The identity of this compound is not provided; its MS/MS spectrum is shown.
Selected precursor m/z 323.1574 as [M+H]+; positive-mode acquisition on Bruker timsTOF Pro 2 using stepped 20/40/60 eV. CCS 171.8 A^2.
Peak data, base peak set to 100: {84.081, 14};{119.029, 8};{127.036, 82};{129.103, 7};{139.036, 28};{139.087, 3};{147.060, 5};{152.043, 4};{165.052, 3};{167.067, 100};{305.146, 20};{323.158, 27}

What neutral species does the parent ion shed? H2O (water) to 305.146. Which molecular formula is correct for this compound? C17H20F2N2O2. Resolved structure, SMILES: O=C1NCCCCC1NC(=O)C1(c2ccc(F)cc2F)CCC1.
